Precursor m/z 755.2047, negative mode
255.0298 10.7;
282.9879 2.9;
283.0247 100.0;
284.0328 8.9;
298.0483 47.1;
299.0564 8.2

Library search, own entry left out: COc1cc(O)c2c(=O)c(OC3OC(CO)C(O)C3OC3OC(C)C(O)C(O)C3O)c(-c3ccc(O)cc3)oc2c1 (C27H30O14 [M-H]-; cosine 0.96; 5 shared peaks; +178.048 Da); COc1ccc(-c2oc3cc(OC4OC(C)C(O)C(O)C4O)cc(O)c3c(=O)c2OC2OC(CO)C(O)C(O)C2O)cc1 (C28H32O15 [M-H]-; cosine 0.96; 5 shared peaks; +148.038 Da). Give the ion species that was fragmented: [M-H]-. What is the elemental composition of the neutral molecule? C33H40O20. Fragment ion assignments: 299.0564 C16H11O6-, 298.0483 C16H10O6-. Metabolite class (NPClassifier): Shikimates and Phenylpropanoids > Flavonoids > Flavonols. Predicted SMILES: COc1cc(O)c2c(=O)c(OC3OC(CO)C(O)C(O)C3OC3OCC(O)(CO)C3O)c(-c3ccc(OC4OC(CO)C(O)C(O)C4O)cc3)oc2c1. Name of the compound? Complanatoside b. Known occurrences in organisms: Astragalus complanatus. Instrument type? Orbitrap ID-X. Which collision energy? NCE 60.
